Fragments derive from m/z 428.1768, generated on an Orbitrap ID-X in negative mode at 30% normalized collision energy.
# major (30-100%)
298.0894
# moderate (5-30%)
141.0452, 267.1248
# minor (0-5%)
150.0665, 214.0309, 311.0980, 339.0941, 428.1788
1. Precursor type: [M-H]-
2. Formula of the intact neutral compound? C21H27N5O3S
3. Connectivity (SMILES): c1cccc2[nH]cc(-c3nnc(SCC(=O)NCCCOC)n3CC3CCCO3)c12
